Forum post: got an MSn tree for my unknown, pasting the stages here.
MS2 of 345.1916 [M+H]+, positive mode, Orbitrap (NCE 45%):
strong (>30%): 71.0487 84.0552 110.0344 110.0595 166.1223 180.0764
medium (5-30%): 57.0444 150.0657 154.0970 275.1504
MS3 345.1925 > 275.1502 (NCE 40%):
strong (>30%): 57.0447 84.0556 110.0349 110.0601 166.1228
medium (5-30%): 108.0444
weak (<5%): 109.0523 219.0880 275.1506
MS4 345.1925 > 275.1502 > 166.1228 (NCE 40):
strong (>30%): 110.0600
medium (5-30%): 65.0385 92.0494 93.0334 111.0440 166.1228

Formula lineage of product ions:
C18H25N4O3+ -(C4H6O)-> C14H19N4O2+ -(C4H3N3O)-> C10H16NO+
formula	C18H24N4O3
smiles	c1cc(OCCCC)ccc1NC(=O)Nc1cnn(C2CCOC2)c1
